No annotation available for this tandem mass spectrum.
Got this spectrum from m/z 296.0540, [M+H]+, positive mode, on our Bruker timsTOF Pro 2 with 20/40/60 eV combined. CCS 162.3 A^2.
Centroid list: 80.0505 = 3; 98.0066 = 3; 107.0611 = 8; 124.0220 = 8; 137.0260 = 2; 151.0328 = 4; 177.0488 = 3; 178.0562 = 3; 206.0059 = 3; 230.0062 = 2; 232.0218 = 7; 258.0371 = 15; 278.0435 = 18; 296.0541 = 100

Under [M+H]+, neutral M equals 296.0540 - 1.0073 = 295.0467 Da.
Accurate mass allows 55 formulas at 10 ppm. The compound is C9H14FN3O3S2 (+2.2 ppm, 4 rings plus double bonds).
Fragment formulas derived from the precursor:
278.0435 C9H13FN3O2S2+, loss of water (H2O)
258.0371 C9H12N3O2S2+, loss of FH3O
178.0562 C9H10N2S+, loss of FH5NO3S
151.0328 C7H7N2S+, loss of C2H8FNO3S
Record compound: 2-[(2S,4S)-4-fluoro-2-(hydroxymethyl)pyrrolidin-1-yl]-4-methyl-1,3-thiazole-5-sulfonamide [C9H14FN3O3S2] Cc1nc(N2CC(F)CC2CO)sc1S(N)(=O)=O
Chiral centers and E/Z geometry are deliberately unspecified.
